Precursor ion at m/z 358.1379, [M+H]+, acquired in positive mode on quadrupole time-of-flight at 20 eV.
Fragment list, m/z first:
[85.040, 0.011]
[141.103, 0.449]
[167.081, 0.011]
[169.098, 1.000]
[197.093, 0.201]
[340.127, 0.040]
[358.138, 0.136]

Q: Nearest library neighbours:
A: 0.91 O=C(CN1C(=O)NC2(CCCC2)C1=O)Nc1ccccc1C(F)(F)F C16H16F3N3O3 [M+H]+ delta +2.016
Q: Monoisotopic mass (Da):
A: 357.1300
Q: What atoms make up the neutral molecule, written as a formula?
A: C16H18F3N3O3
Q: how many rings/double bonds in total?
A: 8
Q: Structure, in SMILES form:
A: CC(C)CC1NC(=O)N(CC(=O)Nc2ccc(C(F)(F)F)cc2)C1=O
